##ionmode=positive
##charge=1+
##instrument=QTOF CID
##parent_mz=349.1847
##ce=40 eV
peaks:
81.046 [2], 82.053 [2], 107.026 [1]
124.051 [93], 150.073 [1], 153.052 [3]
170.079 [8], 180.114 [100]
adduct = [M+H]+
precursor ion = C18H23F2N4O+
formula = C18H22F2N4O
rdbe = 9
groups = urea, benzene ring, pyrazole, aryl fluoride
smiles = CCCCn1ncc(NC(=O)N2CCc3c(F)ccc(F)c3C2)c1C
